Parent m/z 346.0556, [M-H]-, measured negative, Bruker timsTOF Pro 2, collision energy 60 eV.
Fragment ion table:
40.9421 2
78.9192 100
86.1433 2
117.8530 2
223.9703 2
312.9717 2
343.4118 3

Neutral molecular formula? C16H18BrN3O
Compound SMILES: C=CCCC(=O)NC(C)c1nc(-c2ccc(Br)cc2)c[nH]1
Assigned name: N-{1-[4-(4-bromophenyl)-1H-imidazol-2-yl]ethyl}pent-4-enamide
